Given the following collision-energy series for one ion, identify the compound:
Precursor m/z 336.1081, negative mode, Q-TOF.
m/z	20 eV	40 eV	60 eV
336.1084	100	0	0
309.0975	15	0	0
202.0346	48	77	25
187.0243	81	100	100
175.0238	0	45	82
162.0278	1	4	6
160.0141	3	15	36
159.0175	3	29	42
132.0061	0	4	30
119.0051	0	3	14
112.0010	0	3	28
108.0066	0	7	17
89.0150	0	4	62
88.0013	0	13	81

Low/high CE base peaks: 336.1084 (C15H13F3N5O-) / 187.0243 (C6H2F3N4-).
1. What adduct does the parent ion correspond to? [M-H]-
2. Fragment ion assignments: 202.0346 C6H3F3N5-; 187.0243 C6H2F3N4-
3. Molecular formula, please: C15H14F3N5O
4. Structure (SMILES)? COCc1ccccc1CNc1ccc2nnc(C(F)(F)F)n2n1
